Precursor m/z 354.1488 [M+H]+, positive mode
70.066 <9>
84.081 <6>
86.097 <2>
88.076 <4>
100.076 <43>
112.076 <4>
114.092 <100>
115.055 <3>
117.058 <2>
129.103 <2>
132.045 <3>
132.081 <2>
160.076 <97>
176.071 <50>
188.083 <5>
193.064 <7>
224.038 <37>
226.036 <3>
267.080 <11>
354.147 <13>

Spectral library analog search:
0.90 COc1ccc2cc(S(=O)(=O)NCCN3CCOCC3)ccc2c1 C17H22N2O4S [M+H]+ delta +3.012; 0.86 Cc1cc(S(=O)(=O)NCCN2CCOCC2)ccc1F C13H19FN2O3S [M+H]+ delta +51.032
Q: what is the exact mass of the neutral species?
353.1409
What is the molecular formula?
C16H23N3O4S
Characteristic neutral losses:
C4H9NO (morpholine) to 267.080
Informative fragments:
100.076 = methylene-morpholinium; 70.066 = pyrrolinium (proline/pyrrolidine immonium)
Any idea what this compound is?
N-[2-(morpholin-4-yl)ethyl]-4-(2-oxopyrrolidin-1-yl)benzene-1-sulfonamide
Structure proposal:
O=C1CCCN1c1ccc(S(=O)(=O)NCCN2CCOCC2)cc1
Instrument:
Bruker timsTOF Pro 2
CE:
40 eV
Collision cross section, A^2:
186.6
